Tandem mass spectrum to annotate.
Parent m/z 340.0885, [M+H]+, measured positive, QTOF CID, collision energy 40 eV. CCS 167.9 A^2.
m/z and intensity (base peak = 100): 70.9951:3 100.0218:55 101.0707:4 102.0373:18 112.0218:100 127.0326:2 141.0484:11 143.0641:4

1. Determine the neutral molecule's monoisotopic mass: 339.0808
2. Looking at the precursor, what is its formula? C15H19ClN3O2S+
3. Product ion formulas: 141.0484 C6H9N2S+; 112.0218 C5H6NS+; 100.0218 C4H6NS+
4. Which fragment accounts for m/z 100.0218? C4H6NS+
5. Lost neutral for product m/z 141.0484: C9H10ClNO2
6. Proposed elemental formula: C15H18ClN3O2S
7. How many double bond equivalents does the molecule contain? 8
8. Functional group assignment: urea, benzene ring, thiazole, aryl chloride
9. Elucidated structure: Cc1ncc(CN(C)C(=O)NCCOc2ccc(Cl)cc2)s1
